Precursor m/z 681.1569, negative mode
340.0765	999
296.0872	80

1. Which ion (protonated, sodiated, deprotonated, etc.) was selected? [2M-H]-
2. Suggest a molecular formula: C17H15N3O3S
3. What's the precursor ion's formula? C34H29N6O6S2-
4. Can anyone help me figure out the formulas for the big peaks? 296.0872 C16H14N3OS-
5. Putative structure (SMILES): n1(CC=C)cc(C(=O)NCc2nc(C(=O)O)cs2)c2ccccc21
6. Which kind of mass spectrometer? Bruker timsTOF Pro 2
7. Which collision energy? 20 eV
8. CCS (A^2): 247.2
